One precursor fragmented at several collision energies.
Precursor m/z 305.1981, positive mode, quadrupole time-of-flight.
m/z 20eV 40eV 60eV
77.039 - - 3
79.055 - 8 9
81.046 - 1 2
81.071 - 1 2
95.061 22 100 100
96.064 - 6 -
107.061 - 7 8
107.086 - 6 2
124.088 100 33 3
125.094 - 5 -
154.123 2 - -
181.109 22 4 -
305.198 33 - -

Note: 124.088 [C6H10N3+] is the top peak at low CE, replaced by 95.061 [C5H7N2+] once the energy is high.
Name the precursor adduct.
[M+H]+
Label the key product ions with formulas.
181.109 C8H13N4O+; 124.088 C6H10N3+; 95.061 C5H7N2+
Best-fit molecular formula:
C16H24N4O2
Suggested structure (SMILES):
O=C(CCC1CCCC1)NCC(=O)N1CC(c2ncc[nH]2)C1
Assigned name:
3-cyclopentyl-N-{2-[3-(1H-imidazol-2-yl)azetidin-1-yl]-2-oxoethyl}propanamide
